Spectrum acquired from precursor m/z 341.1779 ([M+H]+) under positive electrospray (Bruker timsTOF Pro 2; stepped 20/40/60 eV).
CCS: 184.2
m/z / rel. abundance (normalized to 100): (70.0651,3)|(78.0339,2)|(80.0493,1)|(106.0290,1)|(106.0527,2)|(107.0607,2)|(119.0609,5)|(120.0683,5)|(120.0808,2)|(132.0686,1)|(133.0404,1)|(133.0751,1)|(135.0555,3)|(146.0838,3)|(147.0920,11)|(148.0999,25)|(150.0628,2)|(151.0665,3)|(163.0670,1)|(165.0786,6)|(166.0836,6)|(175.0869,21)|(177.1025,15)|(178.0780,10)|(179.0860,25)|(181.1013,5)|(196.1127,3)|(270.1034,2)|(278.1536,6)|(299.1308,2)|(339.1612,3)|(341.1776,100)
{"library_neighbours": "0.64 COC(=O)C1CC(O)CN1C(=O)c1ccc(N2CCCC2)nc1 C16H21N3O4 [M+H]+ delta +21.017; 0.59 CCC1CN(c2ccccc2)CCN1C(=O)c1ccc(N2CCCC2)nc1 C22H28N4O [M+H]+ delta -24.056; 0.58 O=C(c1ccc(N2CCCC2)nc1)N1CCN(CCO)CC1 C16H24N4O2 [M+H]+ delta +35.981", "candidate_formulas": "C19H21FN4O (+2.0 ppm), C9H22F2N10S (-3.4 ppm), C22H20N4 (+5.4 ppm), C15H27ClF2N2O2 (-6.7 ppm), C16H25FN4OS (-7.9 ppm); 44 CHNOPSFCl formulas within 10 ppm", "formula": "C19H21FN4O", "precursor_ion": "C19H22FN4O+", "fragments": "177.1025 C10H13N2O+; 175.0869 C10H11N2O+; 148.0999 C9H12N2+; 147.0920 C9H11N2+; 146.0838 C9H10N2+; 120.0683 C7H8N2+; 119.0609 C7H7N2+; 70.0651 C4H8N+", "smiles": "CN1CCN(C(=O)c2ccc(N3CCCC3)nc2)c2cc(F)ccc21"}
